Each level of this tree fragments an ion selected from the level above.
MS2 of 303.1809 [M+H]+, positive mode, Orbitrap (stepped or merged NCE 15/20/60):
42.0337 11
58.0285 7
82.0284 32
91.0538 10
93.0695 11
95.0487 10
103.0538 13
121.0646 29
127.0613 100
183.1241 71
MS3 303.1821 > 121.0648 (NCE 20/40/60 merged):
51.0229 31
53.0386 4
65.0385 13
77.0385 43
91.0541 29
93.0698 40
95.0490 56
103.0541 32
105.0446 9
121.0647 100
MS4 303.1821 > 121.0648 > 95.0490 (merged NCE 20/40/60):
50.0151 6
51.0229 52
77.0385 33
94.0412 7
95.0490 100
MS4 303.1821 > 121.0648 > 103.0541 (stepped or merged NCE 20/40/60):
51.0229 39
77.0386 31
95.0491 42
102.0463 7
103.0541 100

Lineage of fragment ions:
C16H23N4O2+ -(C8H14N4O)-> C8H9O+ -(C2H2)-> C6H7O+
C16H23N4O2+ -(C8H14N4O)-> C8H9O+ -(H2O)-> C8H7+
1. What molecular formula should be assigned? C16H22N4O2
2. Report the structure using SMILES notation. CC(c1cccc(O)c1)N(C)C(=O)c1cn(C(C)(C)C)nn1
